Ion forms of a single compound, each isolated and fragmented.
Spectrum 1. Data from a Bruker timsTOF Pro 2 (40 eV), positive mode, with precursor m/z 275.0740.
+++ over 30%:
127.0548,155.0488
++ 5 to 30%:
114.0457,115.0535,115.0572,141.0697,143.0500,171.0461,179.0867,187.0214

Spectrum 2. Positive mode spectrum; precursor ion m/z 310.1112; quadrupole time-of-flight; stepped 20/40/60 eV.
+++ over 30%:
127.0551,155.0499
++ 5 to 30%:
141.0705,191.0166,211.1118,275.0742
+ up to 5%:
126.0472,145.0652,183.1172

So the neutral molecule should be 292.0773 from 275.0740 as [M+H-H2O]+, 292.0774 from 310.1112 as [M+NH4]+.
Q: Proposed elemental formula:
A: C15H16O4S
Q: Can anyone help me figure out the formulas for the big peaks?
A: from the [M+H-H2O]+ precursor, 187.0214 C11H7OS+, 127.0548 C10H7+
Q: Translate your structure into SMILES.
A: CCCC(C(=O)O)S(=O)(=O)c1ccc2ccccc2c1
